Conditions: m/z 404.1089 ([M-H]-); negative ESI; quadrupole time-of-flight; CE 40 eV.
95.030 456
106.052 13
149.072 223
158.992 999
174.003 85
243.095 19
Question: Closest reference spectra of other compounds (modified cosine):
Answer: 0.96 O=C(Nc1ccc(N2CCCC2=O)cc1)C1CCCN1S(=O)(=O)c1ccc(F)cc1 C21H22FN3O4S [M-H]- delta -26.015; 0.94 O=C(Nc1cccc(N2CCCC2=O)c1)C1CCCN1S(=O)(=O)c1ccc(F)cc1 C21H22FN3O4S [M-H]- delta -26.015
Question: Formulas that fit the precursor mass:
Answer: C19H20FN3O4S (+0.8 ppm), C16H19ClF3N5O2 (-4.3 ppm), C19H17F2N3O5 (+6.3 ppm), C13H21Cl2N9O2 (-8.3 ppm); 168 CHNOPSFCl formulas within 10 ppm
Question: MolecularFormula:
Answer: C19H20FN3O4S
Question: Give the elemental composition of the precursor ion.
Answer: C19H19FN3O4S-
Question: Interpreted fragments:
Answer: 174.003 C6H5FNO2S-; 158.992 C6H4FO2S-; 149.072 C8H9N2O-; 95.030 C6H4F-
Question: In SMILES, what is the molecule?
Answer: CC(=O)Nc1ccc(NC(=O)C2CCCN2S(=O)(=O)c2ccc(F)cc2)cc1
